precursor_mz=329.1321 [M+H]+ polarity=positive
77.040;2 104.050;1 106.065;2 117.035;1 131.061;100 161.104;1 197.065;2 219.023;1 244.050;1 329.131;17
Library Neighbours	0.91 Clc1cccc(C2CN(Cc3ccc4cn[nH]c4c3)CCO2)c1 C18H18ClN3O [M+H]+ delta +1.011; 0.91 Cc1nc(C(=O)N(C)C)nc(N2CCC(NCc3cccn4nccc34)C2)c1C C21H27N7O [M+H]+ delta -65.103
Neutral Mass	328.1245
Candidate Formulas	C18H20N2O2S (+0.8 ppm), C11H20N8S2 (-1.3 ppm), C13H21ClN6S (+3.4 ppm), C13H20F4N2OS (+4.8 ppm), C12H22F2N2O4S (-6.1 ppm); 58 CHNOPSFCl formulas within 10 ppm
Formula	C18H20N2O2S
Fragments	131.061 C8H7N2+
Rdbe	10
Smiles	CC(C)(C)c1ccc(S(=O)(=O)N(CC#N)c2ccccc2)cc1
Instrument	Bruker timsTOF Pro 2
Collision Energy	20 eV
Ccs	183.2
